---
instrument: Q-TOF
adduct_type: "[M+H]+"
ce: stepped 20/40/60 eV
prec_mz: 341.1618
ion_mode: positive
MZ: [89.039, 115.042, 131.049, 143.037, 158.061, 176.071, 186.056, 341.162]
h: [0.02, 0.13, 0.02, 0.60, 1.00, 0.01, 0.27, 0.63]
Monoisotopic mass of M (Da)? 340.1535
Ion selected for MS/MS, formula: C18H21N4O3+
Determine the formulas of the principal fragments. 186.056 C11H8NO2+, 158.061 C10H8NO+, 115.042 C8H5N+
Ion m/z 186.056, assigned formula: C11H8NO2+
For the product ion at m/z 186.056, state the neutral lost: C7H13N3O
Formula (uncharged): C18H20N4O3
Ring/double-bond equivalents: 11
What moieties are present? amide; methoxy; urea; benzene ring; pyridine; piperidine
Suggested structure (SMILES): COc1nc(C(=O)N2CCC3C(C2)NC(=O)N3C)cc2ccccc12
Record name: (3aR,7aS)-5-(1-methoxyisoquinoline-3-carbonyl)-1-methyl-octahydro-1H-imidazo[4,5-c]pyridin-2-one
